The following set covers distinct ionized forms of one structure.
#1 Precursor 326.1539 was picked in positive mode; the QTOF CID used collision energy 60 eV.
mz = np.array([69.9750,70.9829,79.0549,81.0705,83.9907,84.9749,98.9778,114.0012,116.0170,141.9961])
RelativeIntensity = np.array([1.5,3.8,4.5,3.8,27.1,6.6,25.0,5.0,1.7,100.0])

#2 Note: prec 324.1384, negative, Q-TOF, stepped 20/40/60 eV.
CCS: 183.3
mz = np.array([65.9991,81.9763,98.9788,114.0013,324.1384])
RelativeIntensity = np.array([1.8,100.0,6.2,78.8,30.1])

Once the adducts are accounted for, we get 325.1466 from 326.1539 as [M+H]+; 325.1457 from 324.1384 as [M-H]-.
Formula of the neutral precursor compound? C15H23N3O3S. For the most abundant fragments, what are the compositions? from the [M+H]+ precursor, 141.9961 C5H4NO2S+; 114.0012 C4H4NOS+; 98.9778 C3HNOS+; 84.9749 C3HOS+; 83.9907 C3H2NS+. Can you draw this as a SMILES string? COc1cc(C(=O)NC2CC(N3CCOCC3)C2(C)C)sn1.
